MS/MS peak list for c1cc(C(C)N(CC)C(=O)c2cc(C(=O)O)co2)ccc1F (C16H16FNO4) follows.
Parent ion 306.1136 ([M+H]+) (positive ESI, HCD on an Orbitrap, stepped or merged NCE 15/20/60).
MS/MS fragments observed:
**+++ over 30%** 103.054 123.060 139.002 184.061
**++ 5 to 30%** 95.049
**+ up to 5%** 44.013 92.997
